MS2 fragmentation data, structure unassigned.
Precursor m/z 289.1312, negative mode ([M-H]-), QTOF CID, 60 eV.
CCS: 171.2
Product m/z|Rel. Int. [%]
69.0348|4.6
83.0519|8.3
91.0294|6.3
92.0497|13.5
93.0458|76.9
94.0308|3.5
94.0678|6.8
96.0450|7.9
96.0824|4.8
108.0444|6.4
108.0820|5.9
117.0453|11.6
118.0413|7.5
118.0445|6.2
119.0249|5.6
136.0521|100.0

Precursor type [M-H]-; M(neutral) = 289.1312 + 1.0073 = 290.1385 Da.
Candidate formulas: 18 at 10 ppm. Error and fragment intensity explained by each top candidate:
C14H18N4O3 +2.0 ppm, 100%
C12H23N2O4P -3.7 ppm, 94%
C8H19N8O2P +5.6 ppm, 100%
C12H15FN8 -6.5 ppm, 93%
Result: C14H18N4O3 (+2.0 ppm, RDBE 8). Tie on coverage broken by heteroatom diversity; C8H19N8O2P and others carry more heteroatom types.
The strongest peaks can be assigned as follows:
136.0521 C6H6N3O-, loss of C8H11NO2
118.0413 C6H4N3-, loss of C8H13NO3
96.0450 C5H6NO-, loss of C9H11N3O2
94.0678 C6H8N-, loss of C8H9N3O3
93.0458 C5H5N2-, loss of C9H12N2O3
92.0497 C6H6N-, loss of C8H11N3O3
83.0519 C5H7O-, loss of C9H10N4O2
Record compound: N-(6-carbamoylpyridin-3-yl)-5-oxa-8-azaspiro[2.6]nonane-8-carboxamide [C14H18N4O3] NC(=O)c1ccc(NC(=O)N2CCOCC3(CC3)C2)cn1
